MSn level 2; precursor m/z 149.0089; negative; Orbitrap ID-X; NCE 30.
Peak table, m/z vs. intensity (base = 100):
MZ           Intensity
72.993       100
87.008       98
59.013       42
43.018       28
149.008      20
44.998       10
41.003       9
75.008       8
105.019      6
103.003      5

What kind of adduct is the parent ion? [M-H]-. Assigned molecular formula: C4H6O6. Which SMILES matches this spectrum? C(O)(C(=O)O)C(O)C(=O)O. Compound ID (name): Tartaric acid. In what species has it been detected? Punica granatum, Vitis vinifera, among others.
